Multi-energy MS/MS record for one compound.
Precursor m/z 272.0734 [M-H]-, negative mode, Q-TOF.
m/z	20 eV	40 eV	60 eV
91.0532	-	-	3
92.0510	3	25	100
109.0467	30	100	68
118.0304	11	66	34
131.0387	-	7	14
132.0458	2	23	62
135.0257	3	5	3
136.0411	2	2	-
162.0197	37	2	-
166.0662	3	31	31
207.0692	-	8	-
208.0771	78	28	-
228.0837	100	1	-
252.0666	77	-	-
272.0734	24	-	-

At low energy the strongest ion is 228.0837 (C14H11FNO-), but at high energy 92.0510 (C6H6N-) outgrows it.
Major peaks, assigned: 252.0666 C15H10NO3-; 228.0837 C14H11FNO-; 208.0771 C14H10NO-; 162.0197 C8H4NO3-; 132.0458 C8H6NO-; 118.0304 C7H4NO-; 109.0467 C7H6F-; 92.0510 C6H6N-. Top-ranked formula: C15H12FNO3. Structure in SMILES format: O=C(Cc1ccccc1F)Nc1ccc(C(=O)O)cc1.
